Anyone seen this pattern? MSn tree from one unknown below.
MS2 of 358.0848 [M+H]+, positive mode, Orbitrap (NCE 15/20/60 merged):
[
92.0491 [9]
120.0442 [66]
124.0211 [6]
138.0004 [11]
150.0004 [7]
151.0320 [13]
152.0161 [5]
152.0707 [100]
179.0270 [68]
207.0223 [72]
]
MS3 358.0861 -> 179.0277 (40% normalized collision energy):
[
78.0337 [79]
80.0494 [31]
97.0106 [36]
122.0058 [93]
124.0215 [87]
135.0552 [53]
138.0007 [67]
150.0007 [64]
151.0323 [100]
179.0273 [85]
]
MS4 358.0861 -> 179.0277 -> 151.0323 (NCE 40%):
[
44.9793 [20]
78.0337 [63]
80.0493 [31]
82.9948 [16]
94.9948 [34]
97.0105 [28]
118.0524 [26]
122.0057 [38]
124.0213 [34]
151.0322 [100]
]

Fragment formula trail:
C17H16N3O4S+ -(C9H9NO3)-> C8H7N2OS+ -(CO)-> C7H7N2S+
Question: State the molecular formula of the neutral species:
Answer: C17H15N3O4S
Question: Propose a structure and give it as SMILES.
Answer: COC(=O)c1ccccc1NC(=O)CSc1[nH]c(=O)cc(C)c1C#N
